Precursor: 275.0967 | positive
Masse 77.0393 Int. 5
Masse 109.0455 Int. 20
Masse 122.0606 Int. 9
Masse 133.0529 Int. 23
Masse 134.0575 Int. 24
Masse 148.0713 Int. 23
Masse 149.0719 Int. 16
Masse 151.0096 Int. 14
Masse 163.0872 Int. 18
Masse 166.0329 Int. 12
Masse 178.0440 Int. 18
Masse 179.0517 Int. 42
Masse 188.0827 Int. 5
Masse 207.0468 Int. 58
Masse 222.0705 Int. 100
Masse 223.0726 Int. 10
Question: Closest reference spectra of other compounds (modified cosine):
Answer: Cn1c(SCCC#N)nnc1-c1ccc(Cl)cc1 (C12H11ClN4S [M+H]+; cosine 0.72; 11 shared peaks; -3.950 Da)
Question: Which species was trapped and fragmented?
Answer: [M+H]+
Question: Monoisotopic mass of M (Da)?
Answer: 274.0888
Question: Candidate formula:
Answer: C13H14N4OS
Question: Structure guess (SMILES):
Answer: COc1ccc(-c2nnc(SCCC#N)n2C)cc1
Question: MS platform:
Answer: Bruker timsTOF Pro 2
Question: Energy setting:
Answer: 40 eV
Question: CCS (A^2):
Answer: 160.7
